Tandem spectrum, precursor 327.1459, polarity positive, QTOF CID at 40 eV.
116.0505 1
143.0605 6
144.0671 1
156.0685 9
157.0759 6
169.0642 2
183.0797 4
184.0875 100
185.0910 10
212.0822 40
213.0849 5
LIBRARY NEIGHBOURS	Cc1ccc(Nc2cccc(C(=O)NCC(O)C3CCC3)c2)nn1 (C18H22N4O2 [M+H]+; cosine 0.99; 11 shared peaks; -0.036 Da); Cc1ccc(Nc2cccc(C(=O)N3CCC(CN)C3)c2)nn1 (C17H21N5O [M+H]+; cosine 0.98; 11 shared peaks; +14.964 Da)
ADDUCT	[M+H]+
FORMULA	C17H18N4O3
SMILES	Cc1ccc(Nc2cccc(C(=O)N3CCC(C(=O)O)C3)c2)nn1
NAME	1-{3-[(6-methylpyridazin-3-yl)amino]benzoyl}pyrrolidine-3-carboxylic acid
